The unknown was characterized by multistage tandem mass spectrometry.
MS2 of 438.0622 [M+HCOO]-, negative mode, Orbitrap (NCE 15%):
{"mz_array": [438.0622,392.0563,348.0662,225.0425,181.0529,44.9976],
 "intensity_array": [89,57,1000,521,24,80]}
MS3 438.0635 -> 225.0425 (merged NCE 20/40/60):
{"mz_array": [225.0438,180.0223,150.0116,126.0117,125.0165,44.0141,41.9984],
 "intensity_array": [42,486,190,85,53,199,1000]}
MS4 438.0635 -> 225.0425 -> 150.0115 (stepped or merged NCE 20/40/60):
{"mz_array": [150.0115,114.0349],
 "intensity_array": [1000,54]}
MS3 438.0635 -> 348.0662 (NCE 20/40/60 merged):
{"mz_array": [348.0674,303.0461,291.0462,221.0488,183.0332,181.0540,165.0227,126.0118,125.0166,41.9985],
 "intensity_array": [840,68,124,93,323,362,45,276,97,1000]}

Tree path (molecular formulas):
C19H18Cl2N3O5- -(C9H8ClNO3)-> C10H10ClN2O2- -(C2H5NO2)-> C8H5ClN-
C19H18Cl2N3O5- -(C2H2O4)-> C17H16Cl2N3O-
{"formula": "C18H17Cl2N3O3", "smiles": "O=C(NCc1ccc(Cl)cc1)NCC1CN(c2ccc(Cl)cc2)C(=O)O1"}
